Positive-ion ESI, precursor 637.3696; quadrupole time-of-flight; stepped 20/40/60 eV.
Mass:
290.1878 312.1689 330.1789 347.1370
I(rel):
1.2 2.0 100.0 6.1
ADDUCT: [2M+Na]+
NEUTRAL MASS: 307.1896
FORMULA: C16H25N3O3
FRAGMENTS: 330.1789 C16H25N3NaO3+
